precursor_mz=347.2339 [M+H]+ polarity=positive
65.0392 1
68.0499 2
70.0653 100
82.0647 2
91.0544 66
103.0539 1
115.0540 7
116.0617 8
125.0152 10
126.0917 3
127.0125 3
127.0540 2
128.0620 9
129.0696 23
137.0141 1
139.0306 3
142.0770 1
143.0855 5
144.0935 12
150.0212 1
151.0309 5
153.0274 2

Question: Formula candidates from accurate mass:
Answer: C19H35ClO3 (-2.5 ppm), C20H30N2O3 (+2.8 ppm), C17H31F5O (-8.3 ppm), C17H32ClFN4 (-9.6 ppm); 20 CHNOPSFCl formulas within 10 ppm
Question: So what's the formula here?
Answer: C20H30N2O3
Question: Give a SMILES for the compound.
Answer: COC(CNC(=O)C1CCCN1C(=O)Cc1ccccc1)C(C)(C)C
Question: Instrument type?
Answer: Bruker timsTOF Pro 2
Question: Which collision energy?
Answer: 60 eV
Question: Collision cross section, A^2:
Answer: 187.2
